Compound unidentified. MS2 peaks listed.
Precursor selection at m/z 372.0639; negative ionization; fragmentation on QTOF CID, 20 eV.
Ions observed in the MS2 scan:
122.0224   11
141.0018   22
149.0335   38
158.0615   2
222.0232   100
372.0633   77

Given [M-H]-, one obtains M = 372.0639 + 1.0073 = 373.0712 Da.
Candidate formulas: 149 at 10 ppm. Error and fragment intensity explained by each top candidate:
C13H8F5N7O +0.3 ppm, 100%
C17H12FN3O6 +0.4 ppm, 100%
C9H13F6N3O6 +0.9 ppm, 100%
C15H14F3N3O3S +1.0 ppm, 100%
C15H12ClF4N5 -1.5 ppm, 100%
Coverage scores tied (C15H14F3N3O3S, C13H8F5N7O); formula set to C15H14F3N3O3S (+1.0 ppm, RDBE 9).
Fragment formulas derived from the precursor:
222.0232 C10H8NO3S-, loss of C5H5F3N2
149.0335 C5H4F3N2-, loss of C10H9NO3S
141.0018 C6H5O2S-, loss of C9H8F3N3O
Give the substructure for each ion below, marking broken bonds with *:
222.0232 *C(=O)NC1CCS(=O)(=O)c2ccccc21
149.0335 *c1c(C(F)(F)F)cnn1C
141.0018 *c1ccccc1S(*)(=O)=O
So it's Cn1ncc(C(F)(F)F)c1C(=O)NC1CCS(=O)(=O)c2ccccc21, which fits C15H14F3N3O3S.
